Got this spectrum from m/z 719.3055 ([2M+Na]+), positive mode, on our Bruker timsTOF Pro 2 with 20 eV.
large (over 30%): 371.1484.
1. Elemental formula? C20H20N4O2
2. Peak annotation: 371.1484 C20H20N4NaO2+
